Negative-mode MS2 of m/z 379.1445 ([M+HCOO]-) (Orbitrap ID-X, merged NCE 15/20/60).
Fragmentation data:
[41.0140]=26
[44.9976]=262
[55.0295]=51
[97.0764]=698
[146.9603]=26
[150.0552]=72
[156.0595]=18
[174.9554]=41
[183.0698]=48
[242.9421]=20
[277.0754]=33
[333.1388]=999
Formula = C16H22N4O2S
Precursor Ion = C17H23N4O4S-
Fragments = 333.1388 C16H21N4O2S-, 277.0754 C12H13N4O2S-
Groups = amide; methoxy; thioether; benzene ring
Smiles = CCCCn1c(CNC(=O)c2ccc(OC)cc2)nnc1SC
